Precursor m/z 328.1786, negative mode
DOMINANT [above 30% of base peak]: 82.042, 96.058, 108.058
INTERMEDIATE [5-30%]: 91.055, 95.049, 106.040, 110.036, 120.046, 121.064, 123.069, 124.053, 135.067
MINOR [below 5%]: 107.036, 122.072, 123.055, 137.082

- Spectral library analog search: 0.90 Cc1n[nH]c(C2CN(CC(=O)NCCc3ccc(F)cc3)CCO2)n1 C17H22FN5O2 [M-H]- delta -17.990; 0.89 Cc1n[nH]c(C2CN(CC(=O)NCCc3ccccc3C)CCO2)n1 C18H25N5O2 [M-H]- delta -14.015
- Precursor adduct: [M-H]-
- Calculate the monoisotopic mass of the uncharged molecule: 329.1852
- Assigned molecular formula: C17H23N5O2
- Degree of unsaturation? 9
- Which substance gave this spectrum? 2-[2-(3-methyl-1H-1,2,4-triazol-5-yl)morpholin-4-yl]-N-(2-phenylethyl)acetamide
- SMILES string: c1(C2CN(CC(=O)NCCc3ccccc3)CCO2)nc(C)n[nH]1
- Instrument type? Bruker timsTOF Pro 2
- Which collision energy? 60 eV
- CCS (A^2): 179.0
